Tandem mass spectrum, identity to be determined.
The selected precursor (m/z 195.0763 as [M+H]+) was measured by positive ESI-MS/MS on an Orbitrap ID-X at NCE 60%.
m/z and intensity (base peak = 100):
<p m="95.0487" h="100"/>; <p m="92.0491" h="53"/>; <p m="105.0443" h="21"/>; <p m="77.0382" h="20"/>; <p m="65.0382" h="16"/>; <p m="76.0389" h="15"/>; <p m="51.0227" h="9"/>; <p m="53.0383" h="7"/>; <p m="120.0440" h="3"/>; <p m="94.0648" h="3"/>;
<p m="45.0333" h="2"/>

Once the [M+H]+ adduct is accounted for, M = 195.0763 - 1.0073 = 194.0690 Da.
5 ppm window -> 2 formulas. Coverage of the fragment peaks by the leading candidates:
C7H12F2N2S +0.5 ppm, 14%
C9H10N2O3 -0.6 ppm, 100%
Discriminating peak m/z 76.0389: C9H10N2O3 explains as C2H6NO2+; C7H12F2N2S has no candidate.
Scoring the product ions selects C9H10N2O3 (mass error -0.6 ppm, RDBE 6).
Diagnostic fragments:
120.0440 C7H6NO+, loss of glycine (C2H5NO2)
105.0443 C6H5N2+, loss of C3H6O3
92.0491 C6H6N+, loss of C3H5NO3
77.0382 C6H5+, loss of C3H6N2O3; phenyl
76.0389 C2H6NO2+, loss of C7H5NO
Which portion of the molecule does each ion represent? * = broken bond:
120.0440 *C(=O)Nc1ccccc1
92.0491 *Nc1ccccc1
77.0382 *c1ccccc1
76.0389 *NCC(=O)O
Confirmed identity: [(anilinocarbonyl)amino]acetic acid, C9H10N2O3, O=C(O)CNC(=O)Nc1ccccc1
